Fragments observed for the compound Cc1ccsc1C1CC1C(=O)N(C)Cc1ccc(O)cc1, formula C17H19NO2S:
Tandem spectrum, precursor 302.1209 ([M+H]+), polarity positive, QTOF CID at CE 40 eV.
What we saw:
- above 30% of base peak: 107.0496 [C7H7O+], 137.0424 [C8H9S+]
- 5-30%: 77.0386 [C6H5+], 111.0267 [C6H7S+], 132.0571 [C9H8O+], 165.0374 [C9H9OS+]
- below 5%: 131.0495 [C9H7O+], 150.0134 [C8H6OS+]
